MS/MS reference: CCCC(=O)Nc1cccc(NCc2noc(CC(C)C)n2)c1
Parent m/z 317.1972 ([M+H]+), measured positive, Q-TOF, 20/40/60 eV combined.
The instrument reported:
-----
92.0503 : 0.04
93.0579 : 0.13
121.0766 : 0.44
134.0720 : 0.04
146.0717 : 0.07
163.0985 : 0.07
188.1186 : 0.03
191.1187 : 1.00
215.1295 : 0.02
230.1298 : 0.02
233.1401 : 0.10
-----
Ion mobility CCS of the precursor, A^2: 173.6
